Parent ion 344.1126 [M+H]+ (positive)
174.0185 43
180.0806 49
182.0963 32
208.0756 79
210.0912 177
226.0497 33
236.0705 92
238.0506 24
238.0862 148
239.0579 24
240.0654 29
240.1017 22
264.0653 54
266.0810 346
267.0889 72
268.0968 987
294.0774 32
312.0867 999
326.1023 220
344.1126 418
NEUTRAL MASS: 343.1056
CANDIDATE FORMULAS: C14H21F4NS2 (+0.5 ppm), C18H17NO6 (-0.8 ppm), C11H14FN7O5 (+3.7 ppm), C11H23ClFN5S2 (-4.1 ppm); 36 CHNOPSFCl formulas within 5 ppm
FORMULA: C18H17NO6
FRAGMENTS: 312.0867 C17H14NO5+, 268.0968 C16H14NO3+, 266.0810 C16H12NO3+
SMILES: c1c2c(cc(C(=O)O)c1-c1cc(C(=O)OC)c3n1CCCC3)OCO2
INSTRUMENT: Orbitrap ID-X
COLLISION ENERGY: merged NCE 15/20/60
